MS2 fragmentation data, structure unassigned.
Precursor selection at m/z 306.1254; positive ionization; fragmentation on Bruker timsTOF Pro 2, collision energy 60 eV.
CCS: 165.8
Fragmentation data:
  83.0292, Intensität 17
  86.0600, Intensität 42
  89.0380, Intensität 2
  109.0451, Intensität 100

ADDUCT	[M+H]+
PRECURSOR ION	C15H17FN3O3+
FRAGMENTS	109.0451 C7H6F+; 86.0600 C4H8NO+
DIAGNOSTIC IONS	109.0451 = fluorobenzyl
FORMULA	C15H16FN3O3
RDBE	9
SMILES	Cc1nc(C2COCCN2C(=O)Cc2ccccc2F)no1
